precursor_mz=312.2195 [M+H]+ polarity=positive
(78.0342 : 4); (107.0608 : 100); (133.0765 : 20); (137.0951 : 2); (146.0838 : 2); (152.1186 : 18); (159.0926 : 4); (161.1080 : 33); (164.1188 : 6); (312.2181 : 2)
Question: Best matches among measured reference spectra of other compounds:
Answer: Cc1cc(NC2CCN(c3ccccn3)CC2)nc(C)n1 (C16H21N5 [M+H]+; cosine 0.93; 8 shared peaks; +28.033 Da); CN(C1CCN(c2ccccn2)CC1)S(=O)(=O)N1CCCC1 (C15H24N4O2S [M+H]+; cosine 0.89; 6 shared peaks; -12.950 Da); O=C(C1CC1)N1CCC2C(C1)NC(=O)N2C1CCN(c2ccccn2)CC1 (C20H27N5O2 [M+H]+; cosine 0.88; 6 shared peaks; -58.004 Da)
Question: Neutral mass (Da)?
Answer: 311.2110
Question: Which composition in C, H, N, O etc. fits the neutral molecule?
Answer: C18H25N5
Question: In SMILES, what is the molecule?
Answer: c1(N2CCC(Nc3cc(C)nc(C(C)C)n3)CC2)ccccn1
Question: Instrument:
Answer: Bruker timsTOF Pro 2
Question: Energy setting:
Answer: 40 eV
Question: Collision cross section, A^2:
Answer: 183.6
